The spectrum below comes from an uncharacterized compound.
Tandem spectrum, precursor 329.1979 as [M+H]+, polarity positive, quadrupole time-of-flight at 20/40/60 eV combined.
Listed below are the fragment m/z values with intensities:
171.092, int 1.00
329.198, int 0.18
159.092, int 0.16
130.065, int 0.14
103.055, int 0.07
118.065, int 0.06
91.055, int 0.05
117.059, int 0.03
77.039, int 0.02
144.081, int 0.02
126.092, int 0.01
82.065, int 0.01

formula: C18H24N4O2
smiles: Cc1ncc(CNCC2(C(N)=O)CCOCC2)n1-c1ccccc1
